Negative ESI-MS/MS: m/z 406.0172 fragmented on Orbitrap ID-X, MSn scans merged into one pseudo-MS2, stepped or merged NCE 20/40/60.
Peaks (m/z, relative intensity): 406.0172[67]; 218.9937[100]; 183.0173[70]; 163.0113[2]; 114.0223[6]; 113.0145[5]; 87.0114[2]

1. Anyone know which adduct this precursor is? [M-H]-
2. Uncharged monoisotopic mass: 407.0260
3. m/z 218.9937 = C8H3ClF3N2-
4. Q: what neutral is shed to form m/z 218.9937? C8H4F3NO
5. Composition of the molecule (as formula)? C16H8ClF6N3O
6. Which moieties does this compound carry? amide; benzene ring; imidazole; trifluoromethyl; aryl chloride
7. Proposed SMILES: O=C(Nc1ccc(C(F)(F)F)cc1)c1cc(Cl)cc2[nH]c(C(F)(F)F)nc12
